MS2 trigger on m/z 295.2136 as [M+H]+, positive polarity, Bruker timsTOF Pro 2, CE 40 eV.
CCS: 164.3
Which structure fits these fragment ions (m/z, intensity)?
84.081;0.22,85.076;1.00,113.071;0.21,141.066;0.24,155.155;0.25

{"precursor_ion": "C15H27N4O2+", "formula": "C15H26N4O2", "rdbe": "5", "groups": "amide, lactam, secondary amine, tertiary amine, piperazine, pyrrolidine", "smiles": "O=C1CNCCN1CC(=O)N1CCC(CN2CCCC2)C1"}
